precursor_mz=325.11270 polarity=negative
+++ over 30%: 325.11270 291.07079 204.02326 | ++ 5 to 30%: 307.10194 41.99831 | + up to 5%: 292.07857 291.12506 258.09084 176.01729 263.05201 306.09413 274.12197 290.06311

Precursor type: [M-H]-
Exact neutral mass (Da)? 326.1201
Which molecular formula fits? C17H18N4OS
Notes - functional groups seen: amide, aniline nitrogen, benzene ring, thiophene, pyrazole
Identified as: 3-(DIMETHYLAMINO)-N-[2-METHYL-5-(1H-PYRAZOL-5-YL)THIOPHEN-3-YL]BENZAMIDE
SMILES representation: Cc1sc(-c2ccn[nH]2)cc1NC(=O)c1cccc(N(C)C)c1
Instrument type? Orbitrap ID-X, MSn scans merged into one pseudo-MS2
Energy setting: merged NCE 20/40/45/60
